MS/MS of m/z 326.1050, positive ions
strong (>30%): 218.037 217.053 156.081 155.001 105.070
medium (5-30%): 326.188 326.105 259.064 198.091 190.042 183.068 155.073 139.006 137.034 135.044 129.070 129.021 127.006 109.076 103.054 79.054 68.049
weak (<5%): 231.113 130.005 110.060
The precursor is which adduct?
[M+H]+
Which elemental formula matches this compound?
C18H16ClN3O
What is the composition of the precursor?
C18H17ClN3O+
Write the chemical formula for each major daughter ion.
156.081 C11H10N+; 155.001 C6H4ClN2O+; 105.070 C8H9+
Assigned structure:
O=C(CC(c1ccccc1)n1cccc1)Nc1ccc(Cl)nc1
Give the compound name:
EiM08-39230
Which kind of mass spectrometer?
Orbitrap ID-X
Collision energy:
merged NCE 20/30/60
